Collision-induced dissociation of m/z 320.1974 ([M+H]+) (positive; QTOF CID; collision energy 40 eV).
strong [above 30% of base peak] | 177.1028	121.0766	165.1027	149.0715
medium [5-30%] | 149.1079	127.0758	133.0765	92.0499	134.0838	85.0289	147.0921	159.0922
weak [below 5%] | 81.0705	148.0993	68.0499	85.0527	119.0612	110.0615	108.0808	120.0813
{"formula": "C17H25N3O3", "smiles": "O=C(CCC1CCCO1)NCc1cccnc1N1CCOCC1", "name": "N-{[2-(morpholin-4-yl)pyridin-3-yl]methyl}-3-(oxolan-2-yl)propanamide"}
